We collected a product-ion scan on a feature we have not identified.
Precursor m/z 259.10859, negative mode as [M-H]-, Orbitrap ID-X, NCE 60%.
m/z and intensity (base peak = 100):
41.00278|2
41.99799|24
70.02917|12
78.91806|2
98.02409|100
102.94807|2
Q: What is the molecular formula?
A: C14H16N2O3
Q: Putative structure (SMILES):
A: COC(=O)C(Cc1c[nH]c2ccccc12)NC(C)=O
